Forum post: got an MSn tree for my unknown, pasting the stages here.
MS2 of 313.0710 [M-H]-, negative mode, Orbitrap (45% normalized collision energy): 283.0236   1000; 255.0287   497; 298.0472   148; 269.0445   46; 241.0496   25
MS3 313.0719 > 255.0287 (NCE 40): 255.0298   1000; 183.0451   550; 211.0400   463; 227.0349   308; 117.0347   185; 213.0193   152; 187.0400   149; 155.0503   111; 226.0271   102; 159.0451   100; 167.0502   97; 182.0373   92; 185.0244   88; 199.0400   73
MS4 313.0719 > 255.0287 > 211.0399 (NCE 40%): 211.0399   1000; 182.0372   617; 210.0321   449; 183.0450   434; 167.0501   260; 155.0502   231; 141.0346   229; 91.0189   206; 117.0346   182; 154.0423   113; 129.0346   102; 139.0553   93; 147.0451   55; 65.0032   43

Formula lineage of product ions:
C17H13O6- -(C3H6O)-> C14H7O5- -(CO2)-> C13H7O3-
Give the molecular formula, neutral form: C17H14O6
Compound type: Phenylpropanoids and polyketides / Flavonoids
Predicted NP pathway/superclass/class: Shikimates and Phenylpropanoids / Flavonoids / Flavonols
Give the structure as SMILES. c1(OC)c(-c2ccc(OC)cc2)oc2cc(O)cc(O)c2c1=O
Putative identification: Ermanin
Reported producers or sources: Tanacetum microphyllum, Agnorhiza bolanderi, Zingiber zerumbet, Zingiber ottensii and 5 more
